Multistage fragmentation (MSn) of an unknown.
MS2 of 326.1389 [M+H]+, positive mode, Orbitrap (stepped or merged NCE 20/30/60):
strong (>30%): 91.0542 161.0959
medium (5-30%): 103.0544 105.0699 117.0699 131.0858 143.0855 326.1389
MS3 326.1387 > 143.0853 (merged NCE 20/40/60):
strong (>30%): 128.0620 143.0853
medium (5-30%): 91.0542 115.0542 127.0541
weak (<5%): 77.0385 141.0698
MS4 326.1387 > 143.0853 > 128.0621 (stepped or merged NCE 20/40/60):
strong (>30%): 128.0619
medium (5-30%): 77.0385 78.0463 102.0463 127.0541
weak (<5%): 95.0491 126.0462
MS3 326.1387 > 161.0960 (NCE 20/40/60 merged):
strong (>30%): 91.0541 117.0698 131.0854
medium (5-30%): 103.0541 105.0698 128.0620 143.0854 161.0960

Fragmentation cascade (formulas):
C19H20NO4+ -(C8H9NO4)-> C11H11+ -(CH3)-> C10H8+
C19H20NO4+ -(C8H7NO3)-> C11H13O+
1. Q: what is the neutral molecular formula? C19H19NO4
2. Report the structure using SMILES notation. O=C(Nc1ccc2c(c1)OCO2)C1(c2ccccc2)CCOCC1
